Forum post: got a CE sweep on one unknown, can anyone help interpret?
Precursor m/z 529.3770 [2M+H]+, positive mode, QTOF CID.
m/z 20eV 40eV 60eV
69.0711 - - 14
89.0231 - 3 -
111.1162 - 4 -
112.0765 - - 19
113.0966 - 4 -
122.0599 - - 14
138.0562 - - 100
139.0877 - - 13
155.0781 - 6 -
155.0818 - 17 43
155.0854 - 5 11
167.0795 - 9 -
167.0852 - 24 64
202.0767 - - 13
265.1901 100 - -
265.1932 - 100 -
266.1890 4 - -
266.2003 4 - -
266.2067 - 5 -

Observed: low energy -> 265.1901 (C15H25N2O2+) base peak; high energy -> 138.0562 (C7H8NO2+) base peak.
1. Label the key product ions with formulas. 265.1901 C15H25N2O2+; 155.0818 C7H11N2O2+; 139.0877 C7H11N2O+; 138.0562 C7H8NO2+; 122.0599 C7H8NO+; 112.0765 C6H10NO+; 69.0711 C5H9+
2. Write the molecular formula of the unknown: C15H24N2O2
3. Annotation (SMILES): CC(C)c1cc(C(=O)N2CCCCCC2CC)no1
